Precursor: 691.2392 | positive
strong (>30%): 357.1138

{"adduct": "[2M+Na]+", "neutral_mass": "334.1241", "formula": "C16H16F2N4O2", "precursor_ion": "C32H32F4N8NaO4+", "instrument": "Bruker timsTOF Pro 2", "collision_energy": "60 eV", "ccs": "251.1"}
